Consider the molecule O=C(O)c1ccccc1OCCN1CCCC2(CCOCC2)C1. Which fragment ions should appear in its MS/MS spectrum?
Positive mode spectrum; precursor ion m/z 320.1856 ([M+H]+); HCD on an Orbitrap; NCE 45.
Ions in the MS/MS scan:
Tall: 182.154 [C11H20NO+]. Medium: 58.065 [C3H8N+] 67.054 [C5H7+] 72.080 [C4H10N+] 79.054 [C6H7+] 93.070 [C7H9+] 95.085 [C7H11+] 123.080 [C8H11O+].
